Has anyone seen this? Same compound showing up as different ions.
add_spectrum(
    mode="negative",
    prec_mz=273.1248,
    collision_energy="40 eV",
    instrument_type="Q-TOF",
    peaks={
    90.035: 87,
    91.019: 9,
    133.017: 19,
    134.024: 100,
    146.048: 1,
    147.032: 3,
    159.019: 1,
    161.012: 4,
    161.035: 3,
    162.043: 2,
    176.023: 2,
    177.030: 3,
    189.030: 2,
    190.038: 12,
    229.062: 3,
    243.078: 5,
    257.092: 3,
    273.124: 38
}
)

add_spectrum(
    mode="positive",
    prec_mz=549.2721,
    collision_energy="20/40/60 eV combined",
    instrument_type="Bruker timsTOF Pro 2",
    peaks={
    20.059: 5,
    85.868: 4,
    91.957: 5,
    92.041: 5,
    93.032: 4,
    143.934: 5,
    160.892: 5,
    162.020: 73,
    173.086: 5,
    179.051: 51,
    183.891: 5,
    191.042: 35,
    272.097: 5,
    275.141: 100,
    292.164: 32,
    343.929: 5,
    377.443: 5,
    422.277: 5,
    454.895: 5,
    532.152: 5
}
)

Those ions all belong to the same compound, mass 274.1321 from 273.1248 as [M-H]-, 274.1324 from 549.2721 as [2M+H]+.
Question: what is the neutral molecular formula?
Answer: C15H18N2O3
Question: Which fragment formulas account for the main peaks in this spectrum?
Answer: from the [2M+H]+ precursor, 275.141 C15H19N2O3+, 162.020 C8H4NO3+, 93.032 C6H5O+
Question: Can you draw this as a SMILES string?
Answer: CC(C)C1(CNC(=O)c2cccc3oc(=O)[nH]c23)CC1
